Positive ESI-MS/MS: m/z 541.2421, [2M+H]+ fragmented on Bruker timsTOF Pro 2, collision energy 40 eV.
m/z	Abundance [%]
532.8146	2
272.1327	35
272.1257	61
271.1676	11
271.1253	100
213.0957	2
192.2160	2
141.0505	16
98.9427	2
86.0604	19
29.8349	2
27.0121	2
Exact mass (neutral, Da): 270.1180
Formula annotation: C13H16F2N2O2
Assign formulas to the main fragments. 271.1253 C13H17F2N2O2+; 141.0505 C8H7F2+; 86.0604 C4H8NO+
Detected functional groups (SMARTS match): amide; alcohol; secondary amine; benzene ring; pyrrolidine; aryl fluoride
Candidate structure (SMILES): CC(NC(=O)C1CC(O)CN1)c1ccc(F)c(F)c1
